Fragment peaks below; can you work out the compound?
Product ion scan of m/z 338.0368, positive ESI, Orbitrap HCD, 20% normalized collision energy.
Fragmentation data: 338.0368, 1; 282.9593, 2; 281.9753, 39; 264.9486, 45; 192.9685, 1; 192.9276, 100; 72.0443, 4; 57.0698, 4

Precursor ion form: [M+H]+
Can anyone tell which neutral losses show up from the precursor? C4H8 (butene) to 281.9753
From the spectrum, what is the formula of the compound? C13H17Cl2NO3S
Report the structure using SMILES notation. CC(C)(C)NC(=O)CCS(=O)(=O)c1cc(Cl)ccc1Cl
